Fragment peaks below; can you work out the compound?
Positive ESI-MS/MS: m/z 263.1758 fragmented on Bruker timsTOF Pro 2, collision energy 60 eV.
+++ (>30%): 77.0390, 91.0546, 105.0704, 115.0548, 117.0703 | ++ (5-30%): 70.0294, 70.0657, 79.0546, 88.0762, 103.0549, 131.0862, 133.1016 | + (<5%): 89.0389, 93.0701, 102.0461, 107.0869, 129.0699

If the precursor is [M+H]+, then M = 263.1758 - 1.0073 = 262.1685 Da.
Accurate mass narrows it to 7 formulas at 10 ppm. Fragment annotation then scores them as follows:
C8H22N8S -1.1 ppm, 7%
C15H22N2O2 +1.5 ppm, 98%
C12H23FN2O3 -2.9 ppm, 10%
C8H19FN8O +7.4 ppm, 54%
Fragments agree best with C15H22N2O2, which has 6 rings plus double bonds and a +1.5 ppm error.
Fragment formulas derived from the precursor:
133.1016 C10H13+, loss of C5H10N2O2
131.0862 C10H11+, loss of C5H12N2O2
117.0703 C9H9+, loss of C6H14N2O2
115.0548 C9H7+, loss of C6H16N2O2
105.0704 C8H9+, loss of C7H14N2O2
103.0549 C8H7+, loss of C7H16N2O2
91.0546 C7H7+, loss of C8H16N2O2; benzyl/tropylium
77.0390 C6H5+, loss of C9H18N2O2; phenyl
70.0294 C3H4NO+, loss of C12H19NO
Substructures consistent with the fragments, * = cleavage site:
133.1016 *CCc1ccc(C)cc1C
131.0862 *CCc1ccc(C)cc1C
117.0703 *Cc1ccc(C)cc1C
105.0704 *c1ccc(C)cc1C
Formula C15H22N2O2 - structure Cc1ccc(CCNC(=O)N2CCOCC2)c(C)c1.
